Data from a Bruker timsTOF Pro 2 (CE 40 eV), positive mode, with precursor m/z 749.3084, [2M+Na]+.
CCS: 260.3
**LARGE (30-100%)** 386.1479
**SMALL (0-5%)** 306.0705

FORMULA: C21H21N3O3
FRAGMENTS: 386.1479 C21H21N3NaO3+
